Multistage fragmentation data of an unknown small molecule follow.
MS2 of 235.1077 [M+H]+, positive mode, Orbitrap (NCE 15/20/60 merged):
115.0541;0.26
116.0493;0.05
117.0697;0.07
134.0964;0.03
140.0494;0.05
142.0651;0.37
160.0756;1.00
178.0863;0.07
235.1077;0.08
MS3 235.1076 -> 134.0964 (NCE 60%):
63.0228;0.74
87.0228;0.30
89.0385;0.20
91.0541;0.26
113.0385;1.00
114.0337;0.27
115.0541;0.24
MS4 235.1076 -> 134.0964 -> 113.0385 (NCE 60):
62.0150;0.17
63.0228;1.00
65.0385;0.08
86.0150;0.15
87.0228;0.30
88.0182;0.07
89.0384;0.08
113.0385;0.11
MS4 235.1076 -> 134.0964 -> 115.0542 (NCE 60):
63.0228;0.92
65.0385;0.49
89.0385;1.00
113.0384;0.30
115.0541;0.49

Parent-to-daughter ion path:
C12H15N2O3+ -(C3H3NO3)-> C9H12N+ -(H7N)-> C9H5+
C12H15N2O3+ -(C3H3NO3)-> C9H12N+ -(H5N)-> C9H7+
1. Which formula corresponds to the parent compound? C12H14N2O3
2. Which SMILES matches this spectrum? c1ccc2c(c1)CCN(C(=O)NCC(=O)O)C2
